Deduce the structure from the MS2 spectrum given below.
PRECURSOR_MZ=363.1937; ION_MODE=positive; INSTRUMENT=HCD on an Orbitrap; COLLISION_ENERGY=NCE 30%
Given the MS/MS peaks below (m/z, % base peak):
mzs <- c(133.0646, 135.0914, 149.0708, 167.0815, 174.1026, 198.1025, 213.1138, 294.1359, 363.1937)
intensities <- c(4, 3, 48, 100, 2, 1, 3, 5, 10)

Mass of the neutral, [M+H]+ basis: 363.1937 - 1.0073 = 362.1864 Da
Accurate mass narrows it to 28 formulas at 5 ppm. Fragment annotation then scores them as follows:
C17H23FN6O2 -0.6 ppm, 97%
C18H27N4O2P -2.0 ppm, 95%
C20H22N6O +2.5 ppm, 98%
C14H24F2N6O3 -3.8 ppm, 93%
C12H26N8O3S +4.3 ppm, 97%
Note: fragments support C20H22N6O best. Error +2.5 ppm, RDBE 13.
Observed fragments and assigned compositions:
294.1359 C16H16N5O+, loss of C4H7N
213.1138 C12H13N4+, loss of C8H10N2O
149.0708 C8H9N2O+, loss of C12H14N4
Substructures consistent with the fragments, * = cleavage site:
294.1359 *c1nc2ccccc2nc1NC(=O)c1cc(C2CC2)n(C)n1
213.1138 *Nc1nc2ccccc2nc1N1CCCC1
149.0708 *C(=O)c1cc(C2CC2)n(C)n1
The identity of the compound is n1(C)nc(C(=O)Nc2nc3ccccc3nc2N2CCCC2)cc1C1CC1, formula C20H22N6O.
